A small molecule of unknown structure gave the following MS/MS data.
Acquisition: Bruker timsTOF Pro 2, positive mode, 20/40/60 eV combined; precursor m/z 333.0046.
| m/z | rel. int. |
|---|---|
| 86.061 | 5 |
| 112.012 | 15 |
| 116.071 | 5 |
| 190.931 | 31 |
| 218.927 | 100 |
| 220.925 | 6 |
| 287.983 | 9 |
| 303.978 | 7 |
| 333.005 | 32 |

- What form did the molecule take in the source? [M+H]+
- Composition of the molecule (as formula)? C12H11BrF2N2O2
- Deduced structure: CC1(C(N)=O)CN(C(=O)c2cc(F)cc(Br)c2F)C1
